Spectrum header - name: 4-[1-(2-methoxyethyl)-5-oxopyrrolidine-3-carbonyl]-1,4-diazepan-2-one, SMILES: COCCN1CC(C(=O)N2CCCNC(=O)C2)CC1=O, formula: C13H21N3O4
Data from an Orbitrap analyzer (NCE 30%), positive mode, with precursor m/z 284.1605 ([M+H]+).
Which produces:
56.0495, int 45 C3H6N+;
58.0651, int 69 C3H8N+;
87.0916, int 23 C4H11N2+;
88.0756, int 629 C4H10NO+;
110.0601, int 163 C6H8NO+;
115.0866, int 41 C5H11N2O+;
138.0550, int 30 C7H8NO2+;
169.0974, int 29 C8H13N2O2+;
170.0812, int 24 C8H12NO3+;
172.0871, int 38;
197.0921, int 294 C9H13N2O3+;
223.1079, int 45 C11H15N2O3+;
252.1344, int 999 C12H18N3O3+;
284.1607, int 58 C13H22N3O4+
